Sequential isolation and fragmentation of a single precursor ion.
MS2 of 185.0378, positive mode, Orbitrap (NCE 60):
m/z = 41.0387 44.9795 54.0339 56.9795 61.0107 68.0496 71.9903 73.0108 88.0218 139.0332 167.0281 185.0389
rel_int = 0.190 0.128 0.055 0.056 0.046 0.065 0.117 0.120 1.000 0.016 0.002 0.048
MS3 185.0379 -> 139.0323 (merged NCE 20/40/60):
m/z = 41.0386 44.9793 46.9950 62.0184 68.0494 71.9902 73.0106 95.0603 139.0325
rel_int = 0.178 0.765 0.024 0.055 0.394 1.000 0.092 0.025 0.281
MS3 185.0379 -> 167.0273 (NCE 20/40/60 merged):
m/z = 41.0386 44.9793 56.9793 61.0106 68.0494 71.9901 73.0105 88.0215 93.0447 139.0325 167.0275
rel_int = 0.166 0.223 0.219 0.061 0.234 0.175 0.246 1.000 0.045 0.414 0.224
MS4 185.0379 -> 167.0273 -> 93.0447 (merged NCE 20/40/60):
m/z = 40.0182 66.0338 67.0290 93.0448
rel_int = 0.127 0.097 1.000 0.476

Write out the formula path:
C7H9N2O2S+ -(CH2O2)-> C6H7N2S+
C7H9N2O2S+ -(H2O)-> C7H7N2OS+
Question: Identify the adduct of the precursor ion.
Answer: [M+H]+
Question: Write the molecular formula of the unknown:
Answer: C7H8N2O2S
Question: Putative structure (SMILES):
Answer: O=C(O)c1csc(NC2CC2)n1
